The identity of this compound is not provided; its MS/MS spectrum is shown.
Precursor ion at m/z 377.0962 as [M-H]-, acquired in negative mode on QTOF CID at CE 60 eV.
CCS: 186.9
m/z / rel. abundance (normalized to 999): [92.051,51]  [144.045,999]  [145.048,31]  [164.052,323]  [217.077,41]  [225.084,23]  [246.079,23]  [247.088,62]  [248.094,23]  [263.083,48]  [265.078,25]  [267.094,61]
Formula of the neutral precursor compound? C18H19FN2O4S
Propose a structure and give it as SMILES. c1cccc(NS(=O)(=O)c2cc3c(cc2F)NC(=O)CC3)c1COCC
